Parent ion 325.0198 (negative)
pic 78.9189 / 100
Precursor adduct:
[M-H]-
What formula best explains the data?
C13H15BrN2O3
Q: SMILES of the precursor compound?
O=C(NCC(CC1CC1)C(=O)O)c1ccncc1Br
Compound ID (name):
3-[(3-bromopyridin-4-yl)formamido]-2-(cyclopropylmethyl)propanoic acid
Which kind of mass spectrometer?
Bruker timsTOF Pro 2
Collision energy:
60 eV
Collision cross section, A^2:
169.7
